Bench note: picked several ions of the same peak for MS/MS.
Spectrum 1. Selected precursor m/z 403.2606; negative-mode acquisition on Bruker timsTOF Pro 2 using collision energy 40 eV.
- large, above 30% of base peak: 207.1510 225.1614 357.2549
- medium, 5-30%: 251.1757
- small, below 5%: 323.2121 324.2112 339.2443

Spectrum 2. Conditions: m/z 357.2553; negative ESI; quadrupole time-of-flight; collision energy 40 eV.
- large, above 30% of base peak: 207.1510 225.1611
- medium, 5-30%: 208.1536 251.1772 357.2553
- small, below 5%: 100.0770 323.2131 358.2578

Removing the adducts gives 358.2624 from 403.2606 as [M+HCOO]-, 358.2626 from 357.2553 as [M-H]-.
{"formula": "C22H34N2O2", "fragments": "from the [M-H]- precursor, 323.2131 C21H27N2O-; 251.1772 C14H23N2O2-; 225.1611 C12H21N2O2-; 207.1510 C12H19N2O-", "smiles": "Cc1cccc(C)c1C(C)NC(=O)C1CCC(NC(=O)C(C)(C)C)CC1"}
